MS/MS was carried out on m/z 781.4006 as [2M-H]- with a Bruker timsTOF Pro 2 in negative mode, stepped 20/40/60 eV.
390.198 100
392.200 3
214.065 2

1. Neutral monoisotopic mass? 391.2042
2. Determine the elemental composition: C19H29N5O2S
3. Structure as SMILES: CC1CCCc2nc(S(=O)(=O)NC3CCc4nc(C(C)(C)C)cn4C3)cn21
